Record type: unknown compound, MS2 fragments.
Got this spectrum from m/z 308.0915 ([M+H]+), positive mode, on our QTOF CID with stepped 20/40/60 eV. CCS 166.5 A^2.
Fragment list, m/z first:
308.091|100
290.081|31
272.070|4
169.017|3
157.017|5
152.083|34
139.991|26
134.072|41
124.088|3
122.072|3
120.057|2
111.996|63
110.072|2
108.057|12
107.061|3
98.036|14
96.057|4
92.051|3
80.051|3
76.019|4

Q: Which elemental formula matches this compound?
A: C13H14ClN5O2
Q: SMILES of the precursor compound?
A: O=C(NCC1CCC(c2ncn[nH]2)O1)c1ncccc1Cl
